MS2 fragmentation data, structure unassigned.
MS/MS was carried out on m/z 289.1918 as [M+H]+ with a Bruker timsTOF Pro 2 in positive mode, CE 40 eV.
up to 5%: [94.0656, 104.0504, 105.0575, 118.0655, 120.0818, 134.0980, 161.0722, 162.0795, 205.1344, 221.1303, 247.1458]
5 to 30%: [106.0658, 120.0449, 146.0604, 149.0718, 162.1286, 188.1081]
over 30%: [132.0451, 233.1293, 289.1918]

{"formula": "C17H24N2O2", "smiles": "O=C(NC1CCCOC1)c1ccc(N2CCCCC2)cc1"}
